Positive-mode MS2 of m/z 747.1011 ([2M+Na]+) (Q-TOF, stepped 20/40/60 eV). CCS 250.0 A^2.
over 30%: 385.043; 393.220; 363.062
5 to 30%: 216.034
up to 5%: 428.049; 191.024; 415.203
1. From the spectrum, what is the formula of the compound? C14H13F3N2O4S
